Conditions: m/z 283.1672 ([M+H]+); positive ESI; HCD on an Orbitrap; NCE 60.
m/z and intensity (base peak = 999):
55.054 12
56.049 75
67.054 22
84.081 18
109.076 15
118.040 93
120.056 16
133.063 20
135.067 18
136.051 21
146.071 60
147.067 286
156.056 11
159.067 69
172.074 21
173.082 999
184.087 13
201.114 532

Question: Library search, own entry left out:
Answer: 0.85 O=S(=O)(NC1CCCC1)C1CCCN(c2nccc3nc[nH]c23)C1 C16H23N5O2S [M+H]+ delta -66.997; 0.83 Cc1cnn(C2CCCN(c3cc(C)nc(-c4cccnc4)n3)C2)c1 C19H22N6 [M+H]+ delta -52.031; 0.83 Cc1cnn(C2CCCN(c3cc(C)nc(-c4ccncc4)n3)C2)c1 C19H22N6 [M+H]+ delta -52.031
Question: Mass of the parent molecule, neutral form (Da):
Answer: 282.1593
Question: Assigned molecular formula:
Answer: C15H18N6
Question: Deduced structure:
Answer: Cc1cnn(C2CCCN(c3ncnc4[nH]ccc34)C2)c1
